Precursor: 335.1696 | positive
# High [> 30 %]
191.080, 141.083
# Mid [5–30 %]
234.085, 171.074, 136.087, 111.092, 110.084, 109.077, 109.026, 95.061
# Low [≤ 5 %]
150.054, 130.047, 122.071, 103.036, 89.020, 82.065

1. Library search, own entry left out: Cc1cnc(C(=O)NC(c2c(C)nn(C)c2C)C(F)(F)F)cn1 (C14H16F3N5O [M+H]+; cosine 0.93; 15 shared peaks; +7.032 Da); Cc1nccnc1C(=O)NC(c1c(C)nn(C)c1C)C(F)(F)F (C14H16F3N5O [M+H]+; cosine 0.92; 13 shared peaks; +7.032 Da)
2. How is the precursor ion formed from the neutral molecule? [M+H]+
3. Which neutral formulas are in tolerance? C14H21F3N4O2 (+2.0 ppm), C12H26N6OS2 (+4.1 ppm), C8H24ClFN8O3 (-6.2 ppm), C13H23FN4O5 (-8.8 ppm), C16H24F2O5 (+9.4 ppm); 36 CHNOPSFCl formulas within 10 ppm
4. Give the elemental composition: C14H21F3N4O2
5. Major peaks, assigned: 234.085 C9H11F3N3O+, 191.080 C8H10F3N2+, 171.074 C5H10F3N2O+, 136.087 C7H10N3+, 111.092 C6H11N2+, 110.084 C6H10N2+, 109.077 C6H9N2+, 95.061 C5H7N2+
6. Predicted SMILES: Cc1nn(C)c(C)c1C(NC(=O)NCC1(CO)CC1)C(F)(F)F
7. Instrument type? Bruker timsTOF Pro 2
8. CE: 60 eV
9. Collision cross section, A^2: 174.5
